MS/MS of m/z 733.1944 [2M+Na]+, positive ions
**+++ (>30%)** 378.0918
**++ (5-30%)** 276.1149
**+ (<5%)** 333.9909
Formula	C15H21N3O3S2
Fragments	378.0918 C15H21N3NaO3S2+
Smiles	Cc1nn(C)c2sc(C(=O)N3CCCCC3CS(C)(=O)=O)cc12
Instrument	Bruker timsTOF Pro 2
Collision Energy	40 eV
Ccs	255.3
